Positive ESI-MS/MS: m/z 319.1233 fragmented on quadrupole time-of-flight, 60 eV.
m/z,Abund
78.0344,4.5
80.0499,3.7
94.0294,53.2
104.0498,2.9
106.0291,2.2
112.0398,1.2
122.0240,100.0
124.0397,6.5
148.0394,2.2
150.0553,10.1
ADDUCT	[M+H]+
CANDIDATE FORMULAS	C16H24Cl2O2 (+2.2 ppm), C7H20ClFN8OS (+2.2 ppm), C15H18N4O2S (+3.1 ppm), C19H20ClFO (-8.3 ppm), C9H23ClN4O4S (+10.0 ppm); 59 CHNOPSFCl formulas within 10 ppm
FORMULA	C15H18N4O2S
FRAGMENTS	150.0553 C8H8NO2+; 124.0397 C6H6NO2+; 122.0240 C6H4NO2+; 94.0294 C5H4NO+; 80.0499 C5H6N+; 78.0344 C5H4N+
SMILES	O=C(Nc1nc2c(s1)CN(C)CC2)c1cccnc1OCC
NAME	2-ethoxy-N-{5-methyl-4H,5H,6H,7H-[1,3]thiazolo[5,4-c]pyridin-2-yl}pyridine-3-carboxamide
